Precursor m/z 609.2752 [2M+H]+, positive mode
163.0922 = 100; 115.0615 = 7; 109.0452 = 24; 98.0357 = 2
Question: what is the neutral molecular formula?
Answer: C15H17FN4O2
Question: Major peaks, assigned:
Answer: 163.0922 C11H12F+; 115.0615 C3H7N4O+; 109.0452 C7H6F+
Question: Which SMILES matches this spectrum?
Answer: O=C(NCc1n[nH]c(=O)[nH]1)C1(c2ccc(F)cc2)CCCC1
Question: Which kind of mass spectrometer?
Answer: Bruker timsTOF Pro 2
Question: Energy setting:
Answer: 60 eV
Question: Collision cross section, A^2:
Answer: 244.3
